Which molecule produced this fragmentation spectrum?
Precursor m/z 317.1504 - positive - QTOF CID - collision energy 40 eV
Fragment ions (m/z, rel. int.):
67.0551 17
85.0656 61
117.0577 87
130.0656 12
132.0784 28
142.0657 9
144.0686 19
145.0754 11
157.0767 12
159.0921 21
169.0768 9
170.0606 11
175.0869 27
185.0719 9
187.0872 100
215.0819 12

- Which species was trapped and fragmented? [M+H]+
- Formula: C17H20N2O4
- Annotation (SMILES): c1nc(-c2ccccc2NC(=O)COCC2CCCO2)oc1C
